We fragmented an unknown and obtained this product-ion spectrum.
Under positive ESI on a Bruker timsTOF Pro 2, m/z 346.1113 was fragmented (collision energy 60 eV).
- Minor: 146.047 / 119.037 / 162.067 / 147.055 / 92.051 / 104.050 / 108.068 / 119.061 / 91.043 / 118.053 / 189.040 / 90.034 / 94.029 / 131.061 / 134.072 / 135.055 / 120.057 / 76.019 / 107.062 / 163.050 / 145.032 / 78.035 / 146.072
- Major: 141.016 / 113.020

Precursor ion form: [M+H]+
Formula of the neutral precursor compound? C16H13F2N5O2
Which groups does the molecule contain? amide, methoxy, benzene ring, aryl fluoride
Canonical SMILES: COc1ccc(NC(=O)c2c(F)cccc2F)cc1-n1nnnc1C
